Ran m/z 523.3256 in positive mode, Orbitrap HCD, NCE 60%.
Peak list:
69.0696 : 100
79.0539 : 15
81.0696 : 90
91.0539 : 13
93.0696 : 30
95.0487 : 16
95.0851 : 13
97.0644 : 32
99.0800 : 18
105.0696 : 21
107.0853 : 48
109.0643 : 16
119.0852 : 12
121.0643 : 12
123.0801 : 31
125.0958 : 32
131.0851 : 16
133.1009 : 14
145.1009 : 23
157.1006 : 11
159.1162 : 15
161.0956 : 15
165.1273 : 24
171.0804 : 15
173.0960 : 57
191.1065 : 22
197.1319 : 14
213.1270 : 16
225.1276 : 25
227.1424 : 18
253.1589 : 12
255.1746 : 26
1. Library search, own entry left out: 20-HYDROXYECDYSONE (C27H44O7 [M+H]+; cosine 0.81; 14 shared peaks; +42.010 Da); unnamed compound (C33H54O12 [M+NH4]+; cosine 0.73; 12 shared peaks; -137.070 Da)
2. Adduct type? [M+H]+
3. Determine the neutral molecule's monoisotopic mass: 522.3193
4. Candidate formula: C29H46O8
5. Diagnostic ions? 69.0696 = prenyl cation
6. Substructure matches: ester; ketone; alcohol; steroid-type tetracycle
7. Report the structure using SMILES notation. C1C(OC(C)=O)C(O)CC2(C)C1C(=O)C=C1C2CCC2(C)C(C(C)(O)C(O)CCC(C)(C)O)CCC12O
8. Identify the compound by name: 3-O-Acetyl-20-hydroxyecdysone
